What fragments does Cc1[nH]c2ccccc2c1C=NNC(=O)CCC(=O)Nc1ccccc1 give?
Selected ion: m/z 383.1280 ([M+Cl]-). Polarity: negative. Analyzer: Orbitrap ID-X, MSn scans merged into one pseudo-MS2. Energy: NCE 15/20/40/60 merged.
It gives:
strong (>30%): 155.0610 347.1510
medium (5-30%): 92.0499 98.0241 154.0535 172.0875
weak (<5%): 157.0761 254.0922
